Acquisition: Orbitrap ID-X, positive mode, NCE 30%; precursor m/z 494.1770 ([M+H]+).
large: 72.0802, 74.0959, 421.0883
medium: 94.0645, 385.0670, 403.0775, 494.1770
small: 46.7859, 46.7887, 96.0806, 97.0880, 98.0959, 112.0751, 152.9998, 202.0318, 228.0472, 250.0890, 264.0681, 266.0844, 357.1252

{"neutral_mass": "493.1705", "precursor_ion": "C23H32N3O5S2+", "fragments": "421.0883 C19H21N2O5S2+; 74.0959 C4H12N+; 72.0802 C4H10N+", "neutral_losses": "C4H11N (diethylamine) to 421.0883", "formula": "C23H31N3O5S2", "rdbe": "10", "groups": "amide; sulfonamide; benzene ring; piperidine", "smiles": "CCN(CC)S(=O)(=O)c1ccc(NC(=O)c2cccc(S(=O)(=O)N3CCC(C)CC3)c2)cc1"}
